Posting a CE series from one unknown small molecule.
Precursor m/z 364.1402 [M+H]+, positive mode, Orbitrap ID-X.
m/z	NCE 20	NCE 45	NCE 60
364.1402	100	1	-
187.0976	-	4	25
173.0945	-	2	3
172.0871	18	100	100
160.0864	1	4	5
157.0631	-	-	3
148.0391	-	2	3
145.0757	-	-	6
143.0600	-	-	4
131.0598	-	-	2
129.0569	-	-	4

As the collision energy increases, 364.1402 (C19H18N5O3+) gives way to 172.0871 (C10H10N3+) as the dominant ion.
FRAGMENTS: 187.0976 C10H11N4+; 172.0871 C10H10N3+
FORMULA: C19H17N5O3
SMILES: c1cncc(-c2cc(CNC(=O)Cn3c(=O)oc4ccccc43)n(C)n2)c1
